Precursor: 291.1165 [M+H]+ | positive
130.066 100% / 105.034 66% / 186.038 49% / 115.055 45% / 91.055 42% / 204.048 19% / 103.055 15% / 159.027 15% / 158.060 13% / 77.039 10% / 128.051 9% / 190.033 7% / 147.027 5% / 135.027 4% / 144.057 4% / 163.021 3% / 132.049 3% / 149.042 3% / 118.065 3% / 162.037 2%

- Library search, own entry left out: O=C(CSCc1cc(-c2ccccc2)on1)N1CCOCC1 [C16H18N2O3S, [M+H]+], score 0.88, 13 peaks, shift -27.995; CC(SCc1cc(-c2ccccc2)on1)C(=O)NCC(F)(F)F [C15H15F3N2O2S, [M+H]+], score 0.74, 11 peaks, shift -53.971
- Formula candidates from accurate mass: C15H18N2O2S (+1.1 ppm), C13H23O3PS (-4.6 ppm), C16H19O3P (+7.0 ppm), C13H17F3N2S (+9.5 ppm); 38 CHNOPSFCl formulas within 10 ppm
- Formula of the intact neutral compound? C15H18N2O2S
- Which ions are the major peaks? 204.048 C11H10NOS+; 190.033 C10H8NOS+; 186.038 C11H8NS+; 158.060 C10H8NO+; 132.049 C5H10NOS+; 130.066 C9H8N+; 128.051 C9H6N+; 77.039 C6H5+
- Which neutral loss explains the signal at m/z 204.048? C4H9NO
- how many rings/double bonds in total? 8
- Which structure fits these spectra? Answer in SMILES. CCCNC(=O)CSCc1cc(-c2ccccc2)on1
- MS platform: Bruker timsTOF Pro 2
- CE: 40 eV
- Collision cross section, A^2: 171.0
